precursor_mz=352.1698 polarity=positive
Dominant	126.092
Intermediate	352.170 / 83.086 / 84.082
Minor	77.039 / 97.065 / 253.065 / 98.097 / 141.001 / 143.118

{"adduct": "[M+H]+", "formula": "C17H25N3O3S", "fragments": "126.092 C7H12NO+; 84.082 C5H10N+; 83.086 C6H11+; 77.039 C6H5+", "diagnostic_ions": "84.082 = tetrahydropyridinium (piperidine type), 77.039 = phenyl", "smiles": "CC1CCN(C(=O)N2CCN(S(=O)(=O)c3ccccc3)CC2)CC1", "name": "1-(benzenesulfonyl)-4-(4-methylpiperidine-1-carbonyl)piperazine", "instrument": "Bruker timsTOF Pro 2", "collision_energy": "20/40/60 eV combined", "ccs": "179.1"}
